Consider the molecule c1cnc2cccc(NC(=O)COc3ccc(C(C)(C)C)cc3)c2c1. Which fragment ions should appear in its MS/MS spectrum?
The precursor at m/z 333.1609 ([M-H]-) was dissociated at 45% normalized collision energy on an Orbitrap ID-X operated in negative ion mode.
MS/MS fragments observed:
>30%	149.0961
5-30%	275.1539; 144.0445
<5%	143.0606
